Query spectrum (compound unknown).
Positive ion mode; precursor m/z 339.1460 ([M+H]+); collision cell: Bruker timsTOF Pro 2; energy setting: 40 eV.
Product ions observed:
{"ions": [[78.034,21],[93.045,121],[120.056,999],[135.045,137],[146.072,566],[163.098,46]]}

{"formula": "C18H18N4O3", "smiles": "CC(NC(=O)CCc1ccc2c(c1)OCO2)c1nnc2ccccn12", "name": "3-(1,3-dioxaindan-5-yl)-N-(1-{[1,2,4]triazolo[4,3-a]pyridin-3-yl}ethyl)propanamide"}
